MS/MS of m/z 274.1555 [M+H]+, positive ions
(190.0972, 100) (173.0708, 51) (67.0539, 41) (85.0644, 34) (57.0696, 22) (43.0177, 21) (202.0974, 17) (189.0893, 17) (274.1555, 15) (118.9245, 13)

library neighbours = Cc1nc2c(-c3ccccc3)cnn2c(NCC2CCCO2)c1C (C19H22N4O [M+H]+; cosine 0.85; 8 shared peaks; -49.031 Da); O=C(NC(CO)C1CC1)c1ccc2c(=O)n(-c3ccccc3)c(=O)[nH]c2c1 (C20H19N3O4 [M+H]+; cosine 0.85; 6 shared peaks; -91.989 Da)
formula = C15H19N3O2
smiles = COc1ccc2nc(NCC3CCCO3)c(C)nc2c1
instrument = Orbitrap ID-X
collision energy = NCE 45%
